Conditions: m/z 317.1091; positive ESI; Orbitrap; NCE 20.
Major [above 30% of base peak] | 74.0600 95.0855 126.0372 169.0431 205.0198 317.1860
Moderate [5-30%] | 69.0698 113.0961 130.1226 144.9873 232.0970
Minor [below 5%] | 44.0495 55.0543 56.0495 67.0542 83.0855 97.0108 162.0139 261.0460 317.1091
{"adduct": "[M+H]+", "formula": "C14H21ClN2O2S", "fragments": "205.0198 C7H10ClN2OS+, 169.0431 C7H9N2OS+, 126.0372 C6H8NS+, 95.0855 C7H11+, 74.0600 C3H8NO+", "smiles": "CC1(C)CC(NC(=O)NCCc2ccc(Cl)s2)CCO1"}
